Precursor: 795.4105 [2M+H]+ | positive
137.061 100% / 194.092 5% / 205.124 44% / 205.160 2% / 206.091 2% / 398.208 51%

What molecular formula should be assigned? C22H27N3O4. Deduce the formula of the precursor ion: C44H55N6O8+. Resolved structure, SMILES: n1coc(C2C3CNC2C3)c1C(=O)NCc1ccc(OC2CCCC2)c(OC)c1. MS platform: Bruker timsTOF Pro 2. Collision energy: 40 eV. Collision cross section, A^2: 276.6.
